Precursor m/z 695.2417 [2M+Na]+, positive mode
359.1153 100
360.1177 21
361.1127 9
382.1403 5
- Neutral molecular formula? C15H20N4O3S
- Which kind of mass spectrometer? Bruker timsTOF Pro 2
- Energy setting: 40 eV
- Collision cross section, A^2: 259.6
